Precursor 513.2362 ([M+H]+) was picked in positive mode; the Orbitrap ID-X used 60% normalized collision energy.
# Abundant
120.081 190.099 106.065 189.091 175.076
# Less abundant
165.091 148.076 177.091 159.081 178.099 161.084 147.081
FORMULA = C29H31F3N2O3
SMILES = CNC(=O)C(c1ccccc1)N1CCc2cc(OC)c(OC)cc2C1CCc1ccc(C(F)(F)F)cc1
NAME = Almorexant
